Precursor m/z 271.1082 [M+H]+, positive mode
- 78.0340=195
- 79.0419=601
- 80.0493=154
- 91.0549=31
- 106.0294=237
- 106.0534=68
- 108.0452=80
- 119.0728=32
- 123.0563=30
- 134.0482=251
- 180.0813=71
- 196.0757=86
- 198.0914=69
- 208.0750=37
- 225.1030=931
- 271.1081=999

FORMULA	C15H14N2O3
FRAGMENTS	225.1030 C14H13N2O+, 134.0482 C7H6N2O+, 79.0419 C5H5N+
SMILES	O=C(NC(Cc1ccccc1)C(=O)O)c1cccnc1
INSTRUMENT	Bruker timsTOF Pro 2
COLLISION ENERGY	stepped 20/40/60 eV
CCS	166.7
